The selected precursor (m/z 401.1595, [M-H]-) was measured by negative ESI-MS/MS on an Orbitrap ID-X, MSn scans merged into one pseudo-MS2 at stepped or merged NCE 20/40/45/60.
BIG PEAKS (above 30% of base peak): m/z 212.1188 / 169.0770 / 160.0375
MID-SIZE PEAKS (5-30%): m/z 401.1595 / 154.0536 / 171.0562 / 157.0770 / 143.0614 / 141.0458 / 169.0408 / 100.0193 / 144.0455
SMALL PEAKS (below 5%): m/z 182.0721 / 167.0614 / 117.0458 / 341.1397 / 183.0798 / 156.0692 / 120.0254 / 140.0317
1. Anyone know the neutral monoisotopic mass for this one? 402.1667
2. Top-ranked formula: C21H21F3N4O
3. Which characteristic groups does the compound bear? amide, tertiary amine, benzene ring, piperidine, imidazole, trifluoromethyl
4. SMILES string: O=C(CN1CCC(c2nc3ccccc3[nH]2)CC1)Nc1ccccc1C(F)(F)F
